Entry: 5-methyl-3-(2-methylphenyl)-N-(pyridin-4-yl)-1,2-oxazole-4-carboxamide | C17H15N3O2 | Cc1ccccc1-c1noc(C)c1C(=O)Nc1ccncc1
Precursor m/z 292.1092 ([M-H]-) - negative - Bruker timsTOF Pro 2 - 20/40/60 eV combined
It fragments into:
strong (>30%): 292.1098 [C17H14N3O2-] 130.0666 [C9H8N-] 93.0464 [C5H5N2-] 156.0456 [C10H6NO-]
medium (5-30%): 172.0772 [C11H10NO-] 129.0585 [C9H7N-] 198.0562 [C12H8NO2-]
weak (<5%): 159.0566 154.0660 [C11H8N-] 248.1195 [C16H14N3-]
CCS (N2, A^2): 170.1
